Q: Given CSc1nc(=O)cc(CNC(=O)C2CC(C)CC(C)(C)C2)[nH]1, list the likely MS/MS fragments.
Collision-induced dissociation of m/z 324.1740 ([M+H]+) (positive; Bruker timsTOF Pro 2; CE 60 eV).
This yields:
     Ion m/z            I          Ion
--------------------------------------
      69.071          248        C5H9+
      74.007          414
      81.070           48        C6H9+
      82.030          614      C4H4NO+
      83.086          999       C6H11+
      91.033          133
      94.053           94
      99.057           41
     107.023           44     C5H3N2O+
     113.018          214     C4H5N2S+
     124.051          169     C5H6N3O+
     125.132           71       C9H17+
     126.001          108     C5H4NOS+
     127.033          723     C5H7N2S+
     128.042           98     C5H8N2S+
     140.005          116    C5H4N2OS+
     143.028          121    C5H7N2OS+
     155.027          249    C6H7N2OS+
     156.037           82    C6H8N2OS+
     172.055          200   C6H10N3OS+
